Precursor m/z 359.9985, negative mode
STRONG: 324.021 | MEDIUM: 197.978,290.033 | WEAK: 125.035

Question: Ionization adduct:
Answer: [M+Cl]-
Question: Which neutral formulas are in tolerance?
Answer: C12H9F5NO2P (0.0 ppm), C13H12ClN3O3S (+1.0 ppm), C9H15Cl2F2NO5 (-1.3 ppm); 50 CHNOPSFCl formulas within 5 ppm
Question: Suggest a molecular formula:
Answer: C13H12ClN3O3S
Question: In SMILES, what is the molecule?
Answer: c1(NC(=O)CSCc2cc(=O)[nH]c(=O)[nH]2)ccc(Cl)cc1
Question: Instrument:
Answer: Orbitrap ID-X
Question: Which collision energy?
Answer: NCE 15%
